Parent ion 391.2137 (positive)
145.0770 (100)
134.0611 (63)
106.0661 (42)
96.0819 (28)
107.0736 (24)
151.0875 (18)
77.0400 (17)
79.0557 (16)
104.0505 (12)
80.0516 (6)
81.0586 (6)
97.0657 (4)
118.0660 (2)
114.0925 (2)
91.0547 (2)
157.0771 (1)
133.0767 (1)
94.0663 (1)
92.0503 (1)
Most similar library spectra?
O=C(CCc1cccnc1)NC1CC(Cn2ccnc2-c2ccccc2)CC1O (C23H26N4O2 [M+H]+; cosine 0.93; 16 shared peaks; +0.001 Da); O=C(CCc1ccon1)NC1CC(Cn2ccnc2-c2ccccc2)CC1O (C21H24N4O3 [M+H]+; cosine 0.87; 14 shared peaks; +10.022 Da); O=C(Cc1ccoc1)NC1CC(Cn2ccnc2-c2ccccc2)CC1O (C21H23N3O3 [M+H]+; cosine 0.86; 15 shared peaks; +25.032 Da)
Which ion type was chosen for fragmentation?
[M+H]+
Formulas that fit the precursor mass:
C20H27FN4O3 (-0.8 ppm), C23H26N4O2 (+2.2 ppm), C10H28F2N10O2S (-5.4 ppm), C20H32F2O3S (+6.2 ppm), C15H33ClF2N4OS (+8.3 ppm); 75 CHNOPSFCl formulas within 10 ppm
Which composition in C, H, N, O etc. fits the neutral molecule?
C23H26N4O2
Exercise: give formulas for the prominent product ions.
145.0770 C9H9N2+; 134.0611 C8H8NO+; 107.0736 C7H9N+; 106.0661 C7H8N+; 96.0819 C6H10N+
Enter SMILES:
Cc1cncc(CC(=O)NC2CC(Cn3ccnc3-c3ccccc3)CC2O)c1
MS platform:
Bruker timsTOF Pro 2
CE:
60 eV
Collision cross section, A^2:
197.2
